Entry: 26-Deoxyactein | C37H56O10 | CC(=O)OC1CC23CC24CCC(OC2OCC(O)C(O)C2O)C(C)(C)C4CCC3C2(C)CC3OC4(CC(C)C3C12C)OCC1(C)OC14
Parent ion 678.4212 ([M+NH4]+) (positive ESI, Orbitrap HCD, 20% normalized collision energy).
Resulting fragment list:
mz: [73.028,95.049,123.080,139.075,157.086,187.148,245.153,311.237,365.284,393.279,433.310,451.321,469.331,583.360]
i: [11.2,14.7,12.0,13.3,10.8,10.0,9.9,16.3,19.9,17.1,44.3,100.0,26.3,10.5]
